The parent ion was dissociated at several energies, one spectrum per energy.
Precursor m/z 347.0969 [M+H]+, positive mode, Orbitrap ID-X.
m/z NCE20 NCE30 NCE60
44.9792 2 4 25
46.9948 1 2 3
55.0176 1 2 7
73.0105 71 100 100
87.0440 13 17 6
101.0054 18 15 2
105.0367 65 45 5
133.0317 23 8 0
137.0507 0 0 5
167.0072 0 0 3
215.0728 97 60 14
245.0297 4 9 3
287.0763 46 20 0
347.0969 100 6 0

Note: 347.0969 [C16H16FN4O2S+] is the top peak at low CE, replaced by 73.0105 [C3H5S+] once the energy is high.
{"formula": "C16H15FN4O2S", "smiles": "CCC(Sc1ccc2nnc(-c3cccc(F)c3)n2n1)C(=O)OC"}
